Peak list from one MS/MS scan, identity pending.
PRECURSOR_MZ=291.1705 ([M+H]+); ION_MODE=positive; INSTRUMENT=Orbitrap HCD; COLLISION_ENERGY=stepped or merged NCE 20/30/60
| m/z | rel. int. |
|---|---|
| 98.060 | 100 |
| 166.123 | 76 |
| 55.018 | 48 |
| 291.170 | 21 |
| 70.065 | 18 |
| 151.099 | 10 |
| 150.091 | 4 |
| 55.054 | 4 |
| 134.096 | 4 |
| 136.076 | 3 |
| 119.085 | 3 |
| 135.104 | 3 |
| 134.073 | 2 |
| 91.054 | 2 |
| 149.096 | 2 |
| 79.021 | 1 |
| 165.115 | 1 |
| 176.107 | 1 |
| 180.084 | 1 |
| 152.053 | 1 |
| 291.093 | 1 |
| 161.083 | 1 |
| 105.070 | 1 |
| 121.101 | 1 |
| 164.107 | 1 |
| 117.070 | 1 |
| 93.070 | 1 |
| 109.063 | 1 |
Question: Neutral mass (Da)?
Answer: 290.1630
Question: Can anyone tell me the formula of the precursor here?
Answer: C16H23N2O3+
Question: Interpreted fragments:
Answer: 166.123 C10H16NO+, 151.099 C9H13NO+, 150.091 C9H12NO+, 134.096 C9H12N+, 98.060 C5H8NO+, 70.065 C4H8N+, 55.054 C4H7+, 55.018 C3H3O+
Question: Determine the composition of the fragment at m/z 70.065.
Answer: C4H8N+
Question: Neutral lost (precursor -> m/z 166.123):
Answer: C6H7NO2
Question: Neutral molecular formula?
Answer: C16H22N2O3
Question: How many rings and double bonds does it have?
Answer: 7
Question: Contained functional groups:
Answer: amide; lactam; methoxy; benzene ring
Question: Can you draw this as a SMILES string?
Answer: COc1cc(C)c(NC(=O)C2CCCC(=O)N2)c(C)c1C
